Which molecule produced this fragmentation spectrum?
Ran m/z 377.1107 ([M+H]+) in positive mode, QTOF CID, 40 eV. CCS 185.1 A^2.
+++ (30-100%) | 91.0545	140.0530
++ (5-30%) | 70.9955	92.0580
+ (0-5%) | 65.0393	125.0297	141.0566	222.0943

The [M+H]+ assignment implies a neutral mass of 377.1107 - 1.0073 = 376.1034 Da.
formula_candidates=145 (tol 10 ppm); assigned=C17H20N4O2S2; error=+1.7 ppm; rdbe=10
Diagnostic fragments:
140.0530 C7H10NS+, loss of C10H11N3O2S
91.0545 C7H7+, loss of C10H14N4O2S2; benzyl/tropylium
The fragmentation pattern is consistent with CCCc1nc(CS(=O)(=O)c2nnc(C)n2Cc2ccccc2)cs1, formula C17H20N4O2S2.
